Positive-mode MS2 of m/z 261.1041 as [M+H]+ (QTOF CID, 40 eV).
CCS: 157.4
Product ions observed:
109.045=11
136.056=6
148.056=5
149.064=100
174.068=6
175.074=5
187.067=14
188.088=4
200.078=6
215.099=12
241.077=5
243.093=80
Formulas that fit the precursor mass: C15H17O2P (+0.8 ppm), C6H15ClF2N6O (+1.7 ppm), C14H13FN2O2 (+2.8 ppm), C6H17FN4O4S (+5.3 ppm); 22 CHNOPSFCl formulas within 10 ppm. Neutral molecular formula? C14H13FN2O2. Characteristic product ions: 109.045 = fluorobenzyl. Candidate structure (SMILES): Cc1ccc(F)c(-n2nc(C(=O)O)c3c2CCC3)c1.
